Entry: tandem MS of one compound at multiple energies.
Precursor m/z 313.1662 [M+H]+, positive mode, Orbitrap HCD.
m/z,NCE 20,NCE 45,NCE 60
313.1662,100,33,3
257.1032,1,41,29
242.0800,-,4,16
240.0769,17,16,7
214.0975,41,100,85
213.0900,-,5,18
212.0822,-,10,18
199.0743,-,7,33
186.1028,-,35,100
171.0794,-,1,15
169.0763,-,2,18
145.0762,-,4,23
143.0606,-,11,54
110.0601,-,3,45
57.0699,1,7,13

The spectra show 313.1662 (C17H21N4O2+) as the strongest signal at low energy, with 186.1028 (C11H12N3+) taking its place at high energy.
Note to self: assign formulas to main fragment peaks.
257.1032 C13H13N4O2+; 242.0800 C12H10N4O2+; 240.0769 C13H10N3O2+; 214.0975 C12H12N3O+; 212.0822 C12H10N3O+; 186.1028 C11H12N3+; 57.0699 C4H9+
Formula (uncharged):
C17H20N4O2
Best-matching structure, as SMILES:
CCC(C)NC(=O)c1cc2c(=O)n3cccc(C)c3nc2n1C
